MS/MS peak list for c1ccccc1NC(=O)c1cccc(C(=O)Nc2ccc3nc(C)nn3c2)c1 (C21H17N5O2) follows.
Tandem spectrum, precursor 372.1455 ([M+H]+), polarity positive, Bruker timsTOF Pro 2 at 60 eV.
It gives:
mz=104.0267; relInt=170
mz=148.0752; relInt=182
mz=155.0617; relInt=172
mz=170.0611; relInt=999
mz=175.0623; relInt=160; ion=C8H7N4O+
mz=224.0795; relInt=161
mz=251.0939; relInt=293; ion=C14H11N4O+
mz=252.1012; relInt=188
CCS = 205.2
